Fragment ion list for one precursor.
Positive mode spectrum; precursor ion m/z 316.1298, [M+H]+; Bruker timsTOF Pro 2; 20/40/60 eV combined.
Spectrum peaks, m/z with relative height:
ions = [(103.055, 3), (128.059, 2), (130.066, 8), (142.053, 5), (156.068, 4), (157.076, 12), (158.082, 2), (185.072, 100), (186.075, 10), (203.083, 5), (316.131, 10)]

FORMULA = C16H17N3O4
SMILES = Cc1cnn(-c2ccc(C(=O)N3CCOCC3C(=O)O)cc2)c1
